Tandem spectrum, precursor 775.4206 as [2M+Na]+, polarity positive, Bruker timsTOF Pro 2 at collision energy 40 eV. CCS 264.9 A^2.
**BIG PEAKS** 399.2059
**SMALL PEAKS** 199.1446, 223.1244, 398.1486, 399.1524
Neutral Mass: 376.2162
Formula: C21H29FN2O3
Fragments: 399.2059 C21H29FN2NaO3+, 199.1446 C10H19N2O2+
Rdbe: 8
Smiles: CCCC(=O)N1CCCC(C(=O)NC2(c3ccc(F)cc3)CCOCC2)C1
